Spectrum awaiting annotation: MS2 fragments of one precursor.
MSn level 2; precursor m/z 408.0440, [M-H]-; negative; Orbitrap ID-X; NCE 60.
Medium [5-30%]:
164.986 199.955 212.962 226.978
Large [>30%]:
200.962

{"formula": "C19H18Cl3N3O", "smiles": "O=c1[nH]c2cc(Cl)c(Cl)cc2n1C1CCN(Cc2ccc(Cl)cc2)CC1"}
